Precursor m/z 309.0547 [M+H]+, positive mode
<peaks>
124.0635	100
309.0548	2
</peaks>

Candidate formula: C13H12N2O5S
double_bond_equivalents: 9
Structure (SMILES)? Cn1cccc(NS(=O)(=O)c2ccc(C(=O)O)cc2)c1=O
Instrument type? Bruker timsTOF Pro 2
Energy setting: 20 eV
CCS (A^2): 166.1
